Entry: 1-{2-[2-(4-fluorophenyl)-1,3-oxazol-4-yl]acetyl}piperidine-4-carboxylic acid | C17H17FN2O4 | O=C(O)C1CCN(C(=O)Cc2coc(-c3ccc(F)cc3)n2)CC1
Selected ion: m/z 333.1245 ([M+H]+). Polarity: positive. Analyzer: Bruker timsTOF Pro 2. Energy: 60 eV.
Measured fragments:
strong (>30%): 95.030 [C6H4F+] 101.039 121.046 123.025
medium (5-30%): 75.024 84.081 [C5H10N+] 112.076 [C6H10NO+] 148.057 [C9H7FN+]
weak (<5%): 74.016 [C6H2+] 82.066 [C5H8N+] 94.066 [C6H8N+] 129.045 [C8H5N2+]
Collision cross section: 179.3
